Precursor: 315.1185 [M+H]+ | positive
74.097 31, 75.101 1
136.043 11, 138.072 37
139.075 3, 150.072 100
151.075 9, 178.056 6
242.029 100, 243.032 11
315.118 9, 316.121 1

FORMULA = C14H19FN2O3S
FRAGMENTS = 242.029 C10H9FNO3S+, 150.072 C9H9FN+, 138.072 C8H9FN+, 136.043 C4H10NO2S+, 74.097 C4H12N+
SMILES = C1Cc2cccc(F)c2N1C(=O)CS(=O)(=O)N(CC)CC
NAME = N,N-diethyl-2-(7-fluoro-2,3-dihydro-1H-indol-1-yl)-2-oxoethane-1-sulfonamide
INSTRUMENT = Bruker timsTOF Pro 2
COLLISION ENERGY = 20 eV
